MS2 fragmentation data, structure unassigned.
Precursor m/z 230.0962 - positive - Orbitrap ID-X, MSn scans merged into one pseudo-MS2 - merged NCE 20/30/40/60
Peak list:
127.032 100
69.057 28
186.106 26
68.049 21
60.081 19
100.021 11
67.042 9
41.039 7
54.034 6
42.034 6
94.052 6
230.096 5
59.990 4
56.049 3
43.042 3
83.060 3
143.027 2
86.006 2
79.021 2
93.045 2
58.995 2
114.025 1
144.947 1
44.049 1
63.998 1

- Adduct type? [M]+
- Top-ranked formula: C9H16N3O2S+
- Name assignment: trimethyl-[(2S)-1-oxidanyl-1-oxidanylidene-3-(2-sulfanylidene-1,3-dihydroimidazol-4-yl)propan-2-yl]azanium
- Report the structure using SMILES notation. C[N+](C)(C)C(Cc1c[nH]c(=S)[nH]1)C(=O)O
